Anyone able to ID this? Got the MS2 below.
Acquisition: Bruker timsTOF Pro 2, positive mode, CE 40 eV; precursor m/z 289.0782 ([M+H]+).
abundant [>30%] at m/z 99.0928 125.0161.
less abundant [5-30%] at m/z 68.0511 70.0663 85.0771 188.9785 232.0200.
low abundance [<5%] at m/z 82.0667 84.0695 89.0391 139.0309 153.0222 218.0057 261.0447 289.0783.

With [M+H]+ as the ion type, we get M = 289.0782 - 1.0073 = 288.0709.
53 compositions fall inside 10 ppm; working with C12H17ClN2O2S (+3.5 ppm; RDBE 5).
Interpretation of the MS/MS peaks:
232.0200 C9H11ClNO2S+, loss of C3H7N
188.9785 C7H6ClO2S+, loss of C5H12N2
99.0928 C5H11N2+, loss of C7H7ClO2S
85.0771 C4H9N2+, loss of C8H9ClO2S
70.0663 C4H8N+, loss of C8H10ClNO2S
68.0511 C4H6N+, loss of C8H12ClNO2S
So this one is 1-(2-chloro-3-methylbenzenesulfonyl)-1,4-diazepane, C12H17ClN2O2S, with SMILES Cc1cccc(S(=O)(=O)N2CCCNCC2)c1Cl.
